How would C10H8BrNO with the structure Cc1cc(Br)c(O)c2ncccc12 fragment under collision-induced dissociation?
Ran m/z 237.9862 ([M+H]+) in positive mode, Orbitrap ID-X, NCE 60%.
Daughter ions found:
{"mz_array": [95.0492,103.0543,128.0496,130.0653,131.0731,141.0575,145.0525,146.0602,158.0602,159.0681,237.9867],
 "intensity_array": [91,245,46,881,129,29,28,25,999,379,328]}
